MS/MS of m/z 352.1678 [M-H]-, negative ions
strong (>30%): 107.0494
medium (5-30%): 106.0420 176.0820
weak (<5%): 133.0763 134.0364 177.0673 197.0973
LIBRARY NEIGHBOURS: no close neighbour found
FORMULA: C20H23N3O3
FRAGMENTS: 176.0820 C9H10N3O-, 134.0364 C6H4N3O-, 107.0494 C7H7O-, 106.0420 C5H4N3-
SMILES: CCC(Oc1ccccc1C)C(=O)Nc1ccc(NC(=O)C2CC2)nc1
INSTRUMENT: Bruker timsTOF Pro 2
COLLISION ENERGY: 60 eV
CCS: 218.9
